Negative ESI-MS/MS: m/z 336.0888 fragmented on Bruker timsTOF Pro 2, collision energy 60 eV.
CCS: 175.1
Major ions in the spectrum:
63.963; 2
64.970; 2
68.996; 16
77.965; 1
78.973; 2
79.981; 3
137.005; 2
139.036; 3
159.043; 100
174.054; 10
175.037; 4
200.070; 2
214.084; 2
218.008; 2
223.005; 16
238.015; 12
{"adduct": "[M-H]-", "formula": "C14H18F3NO3S", "smiles": "O=S(=O)(NC1CCCOCC1)c1ccc(CC(F)(F)F)cc1"}
